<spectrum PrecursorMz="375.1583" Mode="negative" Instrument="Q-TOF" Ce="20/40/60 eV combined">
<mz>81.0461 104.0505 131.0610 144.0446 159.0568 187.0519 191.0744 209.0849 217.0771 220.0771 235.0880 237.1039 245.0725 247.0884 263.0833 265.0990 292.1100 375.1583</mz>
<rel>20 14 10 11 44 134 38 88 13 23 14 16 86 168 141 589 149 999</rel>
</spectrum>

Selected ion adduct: [M-H]-. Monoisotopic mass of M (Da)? 376.1648. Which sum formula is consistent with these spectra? C20H20N6O2. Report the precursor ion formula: C20H19N6O2-. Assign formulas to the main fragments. 265.0990 C16H13N2O2-; 247.0884 C16H11N2O-; 191.0744 C14H9N-; 187.0519 C10H7N2O2-; 159.0568 C9H7N2O-. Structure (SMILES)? Cc1ccc(C(=O)NCc2nnnn2C2CC2)cc1NC(=O)c1ccccc1.
